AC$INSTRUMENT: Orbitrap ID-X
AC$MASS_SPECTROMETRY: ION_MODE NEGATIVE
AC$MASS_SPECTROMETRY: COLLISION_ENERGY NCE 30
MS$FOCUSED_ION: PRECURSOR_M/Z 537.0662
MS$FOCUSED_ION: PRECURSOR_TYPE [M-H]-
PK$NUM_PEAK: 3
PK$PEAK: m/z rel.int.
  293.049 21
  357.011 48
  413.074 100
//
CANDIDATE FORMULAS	C21H23N4O7PS2 (-2.0 ppm), C14H30Cl2FN2O10PS (+2.8 ppm), C19H24ClN2O12P (-3.8 ppm); 384 CHNOPSFCl formulas within 5 ppm
FORMULA	C21H23N4O7PS2
CLASS	Diazanaphthalenes / Benzodiazines
SMILES	CC(C)(C)S(=O)(=O)c1cc2c(Nc3ccc4scnc4c3)ncnc2cc1OCCOP(=O)(O)O
